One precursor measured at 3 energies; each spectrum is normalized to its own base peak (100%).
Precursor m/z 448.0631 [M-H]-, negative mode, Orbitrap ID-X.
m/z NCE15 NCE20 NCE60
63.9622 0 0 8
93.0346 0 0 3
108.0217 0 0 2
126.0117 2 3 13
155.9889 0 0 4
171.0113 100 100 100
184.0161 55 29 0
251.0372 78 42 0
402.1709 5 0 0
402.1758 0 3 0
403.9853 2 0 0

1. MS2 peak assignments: 171.0113 C7H7O3S-
2. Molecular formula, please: C21H20ClNO6S
3. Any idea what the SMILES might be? COc1ccc(S(=O)(=O)C(CNC(=O)COc2ccc(Cl)cc2)c2ccco2)cc1
